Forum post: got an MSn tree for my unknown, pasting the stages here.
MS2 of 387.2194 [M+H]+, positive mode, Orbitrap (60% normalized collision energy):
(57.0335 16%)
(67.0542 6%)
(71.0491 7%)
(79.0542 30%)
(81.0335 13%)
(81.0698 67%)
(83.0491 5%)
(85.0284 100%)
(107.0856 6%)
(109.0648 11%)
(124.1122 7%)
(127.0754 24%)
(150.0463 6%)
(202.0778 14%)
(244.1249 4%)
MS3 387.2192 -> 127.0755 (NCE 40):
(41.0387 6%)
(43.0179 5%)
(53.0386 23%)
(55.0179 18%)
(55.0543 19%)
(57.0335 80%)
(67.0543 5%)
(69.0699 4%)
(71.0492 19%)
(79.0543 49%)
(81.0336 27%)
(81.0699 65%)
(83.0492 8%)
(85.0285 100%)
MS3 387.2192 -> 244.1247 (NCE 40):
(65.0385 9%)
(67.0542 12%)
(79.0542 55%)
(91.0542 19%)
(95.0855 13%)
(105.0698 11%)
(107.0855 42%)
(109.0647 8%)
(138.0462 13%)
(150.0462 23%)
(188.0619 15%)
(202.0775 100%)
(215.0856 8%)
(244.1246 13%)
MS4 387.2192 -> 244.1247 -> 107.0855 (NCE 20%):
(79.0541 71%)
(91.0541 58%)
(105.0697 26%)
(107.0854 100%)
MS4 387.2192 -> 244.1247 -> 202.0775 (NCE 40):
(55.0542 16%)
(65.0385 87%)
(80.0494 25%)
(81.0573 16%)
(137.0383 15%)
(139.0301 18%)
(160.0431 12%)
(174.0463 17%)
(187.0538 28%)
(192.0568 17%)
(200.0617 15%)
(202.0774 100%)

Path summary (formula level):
C21H28FN4O2+ -(C14H17FN4)-> C7H11O2+
C21H28FN4O2+ -(C7H13NO2)-> C14H15FN3+ -(C6H4FN3)-> C8H11+
C21H28FN4O2+ -(C7H13NO2)-> C14H15FN3+ -(C3H6)-> C11H9FN3+
Write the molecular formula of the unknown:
C21H27FN4O2
Translate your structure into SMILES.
c1(N2CCC(C3(NC(=O)CCC4CCCO4)CC3)CC2)ncc(C#N)cc1F
